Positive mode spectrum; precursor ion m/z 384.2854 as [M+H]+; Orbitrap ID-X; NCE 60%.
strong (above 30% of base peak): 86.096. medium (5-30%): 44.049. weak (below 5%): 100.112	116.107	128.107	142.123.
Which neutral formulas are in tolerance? C18H39F2N3OS (-0.2 ppm), C20H37N3O4 (-0.7 ppm), C15H38ClN7O2 (+1.5 ppm), C13H37N9O2S (-2.5 ppm), C19H40F2NO2P (+4.3 ppm); 12 CHNOPSFCl formulas within 5 ppm
Which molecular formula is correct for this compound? C20H37N3O4
MS2 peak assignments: 142.123 C8H16NO+, 128.107 C7H14NO+, 86.096 C5H12N+, 44.049 C2H6N+
From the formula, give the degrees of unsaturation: 4
SMILES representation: CCCCC(C=O)NC(=O)C(CC(C)C)NC(=O)C(CC(C)C)NC(C)=O
Library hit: Calpain inhibitor I
